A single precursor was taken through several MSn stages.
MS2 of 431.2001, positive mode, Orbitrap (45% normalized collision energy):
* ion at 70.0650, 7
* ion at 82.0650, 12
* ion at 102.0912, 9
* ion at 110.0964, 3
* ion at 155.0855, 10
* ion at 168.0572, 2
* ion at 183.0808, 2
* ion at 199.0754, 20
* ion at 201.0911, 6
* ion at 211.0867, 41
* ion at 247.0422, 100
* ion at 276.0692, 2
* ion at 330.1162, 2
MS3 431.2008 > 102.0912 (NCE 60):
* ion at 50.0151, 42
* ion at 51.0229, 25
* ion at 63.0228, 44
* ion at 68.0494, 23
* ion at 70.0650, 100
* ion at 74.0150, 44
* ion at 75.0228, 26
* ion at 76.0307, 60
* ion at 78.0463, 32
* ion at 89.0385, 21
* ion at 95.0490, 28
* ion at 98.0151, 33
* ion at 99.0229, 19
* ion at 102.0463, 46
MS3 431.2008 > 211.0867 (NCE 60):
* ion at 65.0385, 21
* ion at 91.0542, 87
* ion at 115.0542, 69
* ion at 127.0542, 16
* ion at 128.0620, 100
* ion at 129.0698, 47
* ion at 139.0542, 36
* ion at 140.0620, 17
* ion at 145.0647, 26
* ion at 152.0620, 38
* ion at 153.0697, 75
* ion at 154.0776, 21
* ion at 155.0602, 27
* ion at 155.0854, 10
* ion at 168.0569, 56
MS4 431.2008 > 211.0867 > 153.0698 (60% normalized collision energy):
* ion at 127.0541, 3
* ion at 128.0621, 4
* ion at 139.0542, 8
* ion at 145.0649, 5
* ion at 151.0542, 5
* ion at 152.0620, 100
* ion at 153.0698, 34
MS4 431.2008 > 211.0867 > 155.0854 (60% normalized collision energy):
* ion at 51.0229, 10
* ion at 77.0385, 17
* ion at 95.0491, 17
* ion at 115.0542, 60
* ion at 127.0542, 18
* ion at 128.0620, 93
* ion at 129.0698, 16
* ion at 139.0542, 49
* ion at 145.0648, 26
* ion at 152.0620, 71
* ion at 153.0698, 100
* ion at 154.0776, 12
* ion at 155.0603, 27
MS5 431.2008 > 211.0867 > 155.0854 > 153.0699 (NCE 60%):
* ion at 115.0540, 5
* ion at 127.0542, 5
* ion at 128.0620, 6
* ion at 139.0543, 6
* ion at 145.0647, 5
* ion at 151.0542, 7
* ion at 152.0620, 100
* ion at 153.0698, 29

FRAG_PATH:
C23H31N2O4S+ -(C18H19NO3S)-> C5H12NO+
- Precursor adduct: [M+H]+
- What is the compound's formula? C23H30N2O4S
- Give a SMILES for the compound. COC1CCN(C2CCN(S(=O)(=O)c3ccc(Oc4cccc(C)c4)cc3)CC2)C1
